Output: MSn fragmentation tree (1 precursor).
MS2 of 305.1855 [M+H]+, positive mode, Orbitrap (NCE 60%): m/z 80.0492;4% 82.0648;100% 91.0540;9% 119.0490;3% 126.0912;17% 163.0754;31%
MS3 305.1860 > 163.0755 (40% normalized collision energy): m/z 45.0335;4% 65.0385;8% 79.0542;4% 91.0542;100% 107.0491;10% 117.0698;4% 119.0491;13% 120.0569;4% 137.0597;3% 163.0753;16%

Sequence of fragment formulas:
C17H25N2O3+ -(C7H14N2O)-> C10H11O2+
{"formula": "C17H24N2O3", "smiles": "O=C(CCC1CCNC1)NCCc1ccc2c(c1)OCCO2"}
